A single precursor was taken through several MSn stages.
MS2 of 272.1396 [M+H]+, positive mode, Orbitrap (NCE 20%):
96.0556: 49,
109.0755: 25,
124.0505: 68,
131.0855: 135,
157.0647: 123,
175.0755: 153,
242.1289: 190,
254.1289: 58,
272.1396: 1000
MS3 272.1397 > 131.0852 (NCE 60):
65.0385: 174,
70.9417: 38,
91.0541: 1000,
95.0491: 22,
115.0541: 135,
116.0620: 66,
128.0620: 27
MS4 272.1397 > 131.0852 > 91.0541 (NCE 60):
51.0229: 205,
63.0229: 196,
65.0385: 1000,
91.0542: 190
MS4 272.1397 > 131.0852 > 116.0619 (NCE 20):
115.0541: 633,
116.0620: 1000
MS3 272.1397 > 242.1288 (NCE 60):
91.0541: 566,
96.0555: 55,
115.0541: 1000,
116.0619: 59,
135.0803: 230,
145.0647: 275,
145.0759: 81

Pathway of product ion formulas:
C15H18N3O2+ -(C5H7N3O2)-> C10H11+ -(C3H4)-> C7H7+
C15H18N3O2+ -(C5H7N3O2)-> C10H11+ -(CH3)-> C9H8+
C15H18N3O2+ -(CH2O)-> C14H16N3O+
Question: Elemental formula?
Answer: C15H17N3O2
Question: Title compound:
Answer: N-(1-methyl-1H-pyrazol-4-yl)-3-(oxolan-3-yl)benzamide
Question: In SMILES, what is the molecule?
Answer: Cn1cc(NC(=O)c2cccc(C3CCOC3)c2)cn1
